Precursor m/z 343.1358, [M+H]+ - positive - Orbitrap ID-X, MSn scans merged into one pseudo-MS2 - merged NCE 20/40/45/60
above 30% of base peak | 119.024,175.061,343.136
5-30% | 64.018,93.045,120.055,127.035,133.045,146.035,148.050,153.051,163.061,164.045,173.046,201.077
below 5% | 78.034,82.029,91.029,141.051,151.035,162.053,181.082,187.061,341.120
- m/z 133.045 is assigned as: C9H6F+
- Single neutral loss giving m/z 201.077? C8H8F2
- Write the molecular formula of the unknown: C18H16F2N4O
- Calculate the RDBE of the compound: 12
- Report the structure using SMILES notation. O=c1[nH]cnc2c(N3CCC(c4ccc(F)c(F)c4)CC3)nccc12
